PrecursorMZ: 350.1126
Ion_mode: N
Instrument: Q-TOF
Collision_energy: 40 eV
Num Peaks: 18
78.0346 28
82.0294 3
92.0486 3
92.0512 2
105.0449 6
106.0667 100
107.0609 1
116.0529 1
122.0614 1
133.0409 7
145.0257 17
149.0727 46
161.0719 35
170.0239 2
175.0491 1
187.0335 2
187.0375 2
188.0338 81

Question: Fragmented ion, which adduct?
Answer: [M-H]-
Question: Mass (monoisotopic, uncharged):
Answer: 351.1195
Question: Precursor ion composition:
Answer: C17H15F3N3O2-
Question: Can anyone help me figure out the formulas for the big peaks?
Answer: 188.0338 C8H5F3NO-, 161.0719 C9H9N2O-, 145.0257 C7H4F3-, 133.0409 C7H5N2O-, 106.0667 C7H8N-, 105.0449 C6H5N2-, 92.0486 C6H6N-, 78.0346 C5H4N-
Question: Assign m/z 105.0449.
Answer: C6H5N2-
Question: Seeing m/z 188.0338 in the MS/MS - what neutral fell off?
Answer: C9H10N2O
Question: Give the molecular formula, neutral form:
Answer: C17H16F3N3O2
Question: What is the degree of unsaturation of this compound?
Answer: 10
Question: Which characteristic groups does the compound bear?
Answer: amide; benzene ring; pyridine; trifluoromethyl
Question: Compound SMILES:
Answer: c1cc(C(=O)NCCC(=O)NCc2cccnc2)ccc1C(F)(F)F
